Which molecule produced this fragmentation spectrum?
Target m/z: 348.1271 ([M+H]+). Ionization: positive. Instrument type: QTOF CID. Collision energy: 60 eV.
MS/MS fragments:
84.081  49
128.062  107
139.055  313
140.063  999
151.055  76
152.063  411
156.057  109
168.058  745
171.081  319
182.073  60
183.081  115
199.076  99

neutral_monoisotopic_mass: 347.1191
Ion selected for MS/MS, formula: C18H22NO4S+
Which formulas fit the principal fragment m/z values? 183.081 C13H11O+, 182.073 C13H10O+, 171.081 C12H11O+, 168.058 C12H8O+, 152.063 C12H8+, 151.055 C12H7+, 140.063 C11H8+, 139.055 C11H7+
Seeing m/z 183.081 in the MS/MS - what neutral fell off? C5H11NO3S
Deduce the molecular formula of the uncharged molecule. C18H21NO4S
Elucidated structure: COc1ccc(-c2ccc(S(=O)(=O)NCC3CCCO3)cc2)cc1
